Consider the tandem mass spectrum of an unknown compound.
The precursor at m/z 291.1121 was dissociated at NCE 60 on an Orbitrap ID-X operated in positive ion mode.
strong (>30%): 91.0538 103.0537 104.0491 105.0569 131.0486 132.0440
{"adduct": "[M+H-H2O]+", "neutral_mass": "308.1161", "fragments": "132.0440 C8H6NO+, 131.0486 C9H7O+, 104.0491 C7H6N+, 103.0537 C8H7+, 91.0538 C7H7+", "diagnostic_ions": "91.0538 = benzyl/tropylium", "formula": "C18H16N2O3", "smiles": "C#CCOc1ccccc1C=NNC(=O)C(O)c1ccccc1", "name": "2-hydroxy-2-phenyl-N'-[2-(2-propynyloxy)benzylidene]acetohydrazide"}
